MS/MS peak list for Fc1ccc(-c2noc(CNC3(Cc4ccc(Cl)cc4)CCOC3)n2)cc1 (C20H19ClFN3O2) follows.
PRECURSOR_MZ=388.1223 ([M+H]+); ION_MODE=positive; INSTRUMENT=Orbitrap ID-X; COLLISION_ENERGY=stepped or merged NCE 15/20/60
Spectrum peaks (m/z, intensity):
strong (>30%): 224.0838 [C12H15ClNO+] 177.0466 [C11H10Cl+] 125.0148
medium (5-30%): 195.0570 [C11H12ClO+] 194.0724 [C9H9FN3O+] 142.0773 137.0507 [C7H6FN2+]
weak (<5%): 388.1220 [C20H20ClFN3O2+] 196.0885 [C11H15ClN+] 165.0460 [C8H6FN2O+] 151.0307 [C9H8Cl+] 149.0150 [C9H6Cl+] 141.0695 [C11H9+] 56.0492 [C3H6N+]
